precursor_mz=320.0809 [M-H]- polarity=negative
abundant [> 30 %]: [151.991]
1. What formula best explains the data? C15H16ClN3O3
2. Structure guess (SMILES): N#Cc1ccc(OCC(=O)NC2CCCCNC2=O)c(Cl)c1
3. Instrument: Bruker timsTOF Pro 2
4. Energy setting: 20 eV
5. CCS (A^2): 173.0
